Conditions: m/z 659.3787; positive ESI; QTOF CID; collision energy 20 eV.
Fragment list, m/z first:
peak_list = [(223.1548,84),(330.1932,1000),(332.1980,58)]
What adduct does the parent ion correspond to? [2M+H]+
What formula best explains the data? C17H23N5O2
Main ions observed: 330.1932 C17H24N5O2+, 223.1548 C11H19N4O+
2D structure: COCc1n[nH]c(C2CN(C(=O)c3cc[nH]c3C)CC2C2CC2)n1
